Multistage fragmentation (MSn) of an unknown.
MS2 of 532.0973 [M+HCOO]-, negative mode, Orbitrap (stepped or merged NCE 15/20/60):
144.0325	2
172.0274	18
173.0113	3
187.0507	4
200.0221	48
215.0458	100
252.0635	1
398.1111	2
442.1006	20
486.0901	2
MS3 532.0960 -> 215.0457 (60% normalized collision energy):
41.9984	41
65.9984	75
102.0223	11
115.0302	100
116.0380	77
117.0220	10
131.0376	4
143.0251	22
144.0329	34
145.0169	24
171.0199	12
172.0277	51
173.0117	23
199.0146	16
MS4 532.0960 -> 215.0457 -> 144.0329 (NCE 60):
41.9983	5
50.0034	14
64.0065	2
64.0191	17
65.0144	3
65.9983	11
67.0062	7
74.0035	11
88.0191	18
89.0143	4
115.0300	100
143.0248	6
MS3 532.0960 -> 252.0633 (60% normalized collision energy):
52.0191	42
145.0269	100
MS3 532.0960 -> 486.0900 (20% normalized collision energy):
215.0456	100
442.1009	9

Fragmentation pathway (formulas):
C24H17F3N3O8- -(CH2O2)-> C23H15F3N3O6-
1. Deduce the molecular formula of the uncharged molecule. C23H16F3N3O6
2. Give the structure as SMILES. c12cccc(C(F)(F)F)c1CCC2n1c(=O)c(C(=O)O)cn(-c2ccc3c(c2)oc(=O)n3C)c1=O
3. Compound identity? Fulacimstat
